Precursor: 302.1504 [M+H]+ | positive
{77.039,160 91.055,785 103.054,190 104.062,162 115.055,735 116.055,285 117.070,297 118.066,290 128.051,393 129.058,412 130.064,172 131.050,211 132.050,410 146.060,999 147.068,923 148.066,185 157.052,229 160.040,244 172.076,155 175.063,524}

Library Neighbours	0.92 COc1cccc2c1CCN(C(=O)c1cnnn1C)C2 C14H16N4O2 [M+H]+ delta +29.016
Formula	C16H19N3O3
Fragments	175.063 C10H9NO2+, 147.068 C9H9NO+, 146.060 C9H8NO+, 115.055 C9H7+, 91.055 C7H7+
Groups	methoxy; urea; benzene ring
Smiles	COc1cccc2c1CCN(C(=O)Nc1c(C)noc1C)C2
Name	N-(3,5-dimethyl-1,2-oxazol-4-yl)-5-methoxy-1,2,3,4-tetrahydroisoquinoline-2-carboxamide
Instrument	Bruker timsTOF Pro 2
Collision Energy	60 eV
Ccs	175.2
